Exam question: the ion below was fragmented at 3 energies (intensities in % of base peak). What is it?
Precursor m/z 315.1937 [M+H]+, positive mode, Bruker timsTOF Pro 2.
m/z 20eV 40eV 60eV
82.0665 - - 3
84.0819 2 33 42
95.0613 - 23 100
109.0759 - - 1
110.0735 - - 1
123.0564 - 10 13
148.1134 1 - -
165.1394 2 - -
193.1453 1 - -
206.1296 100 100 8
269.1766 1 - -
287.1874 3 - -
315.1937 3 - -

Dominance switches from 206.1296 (C11H16N3O+) to 95.0613 (C5H7N2+) across the collision energy range.
{"formula": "C16H22N6O", "smiles": "Cn1ccc(CC(=O)N2CCCC2Cn2cc(C3CC3)nn2)n1"}
